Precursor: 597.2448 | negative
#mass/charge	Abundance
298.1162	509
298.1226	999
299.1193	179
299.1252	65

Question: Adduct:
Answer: [2M-H]-
Question: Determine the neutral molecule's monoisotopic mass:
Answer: 299.1270
Question: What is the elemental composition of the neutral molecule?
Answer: C16H17N3O3
Question: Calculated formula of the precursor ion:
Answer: C32H33N6O6-
Question: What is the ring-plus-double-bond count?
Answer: 10
Question: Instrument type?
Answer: Bruker timsTOF Pro 2
Question: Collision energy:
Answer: 40 eV
Question: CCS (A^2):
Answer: 231.3
